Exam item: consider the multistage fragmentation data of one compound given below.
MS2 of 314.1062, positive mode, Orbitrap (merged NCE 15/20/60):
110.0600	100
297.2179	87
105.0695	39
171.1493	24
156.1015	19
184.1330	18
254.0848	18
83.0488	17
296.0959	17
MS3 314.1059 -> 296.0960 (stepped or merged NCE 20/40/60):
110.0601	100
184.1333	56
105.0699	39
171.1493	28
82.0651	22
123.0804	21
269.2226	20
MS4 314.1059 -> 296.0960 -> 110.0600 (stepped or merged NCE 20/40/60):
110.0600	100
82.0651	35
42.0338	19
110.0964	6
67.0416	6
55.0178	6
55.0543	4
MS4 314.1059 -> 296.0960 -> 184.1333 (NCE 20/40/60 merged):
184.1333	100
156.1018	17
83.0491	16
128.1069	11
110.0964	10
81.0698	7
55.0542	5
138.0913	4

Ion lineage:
C14H20NO5S+ -(H2O)-> C14H18NO4S+ -(C8H10O3S)-> C6H8NO+
Q: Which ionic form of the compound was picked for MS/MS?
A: [M+H]+
Q: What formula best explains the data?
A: C14H19NO5S
Q: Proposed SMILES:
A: Cc1ccc(S(=O)(=O)N2CCOC(CC(=O)O)C2)cc1C
